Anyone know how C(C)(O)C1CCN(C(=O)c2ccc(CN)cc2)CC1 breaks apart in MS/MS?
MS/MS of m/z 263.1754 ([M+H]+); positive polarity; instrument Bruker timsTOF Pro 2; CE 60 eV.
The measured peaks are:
Major: 89.0388, 105.0340, 77.0389 | Moderate: 79.0547, 106.0652, 134.0604, 116.0493, 91.0542
